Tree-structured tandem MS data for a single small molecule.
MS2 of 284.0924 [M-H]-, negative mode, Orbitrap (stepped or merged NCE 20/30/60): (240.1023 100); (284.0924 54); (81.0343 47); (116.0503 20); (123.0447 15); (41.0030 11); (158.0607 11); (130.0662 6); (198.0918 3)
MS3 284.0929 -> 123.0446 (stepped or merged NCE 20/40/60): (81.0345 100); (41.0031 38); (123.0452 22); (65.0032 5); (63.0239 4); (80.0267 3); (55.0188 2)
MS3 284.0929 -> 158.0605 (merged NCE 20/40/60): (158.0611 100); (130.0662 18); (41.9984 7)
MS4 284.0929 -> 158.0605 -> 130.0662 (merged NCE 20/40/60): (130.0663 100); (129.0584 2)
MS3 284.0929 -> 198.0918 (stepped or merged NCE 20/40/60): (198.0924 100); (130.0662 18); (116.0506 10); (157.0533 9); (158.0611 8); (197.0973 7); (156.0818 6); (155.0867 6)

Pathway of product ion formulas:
C16H14NO4- -(C9H7NO2)-> C7H7O2-
C16H14NO4- -(C6H6O3)-> C10H8NO- -(CO)-> C9H8N-
C16H14NO4- -(C3H2O3)-> C13H12NO-
Formula	C16H15NO4
Smiles	Cc1ccc(C(=O)N2CC(CC(=O)O)c3ccccc32)o1
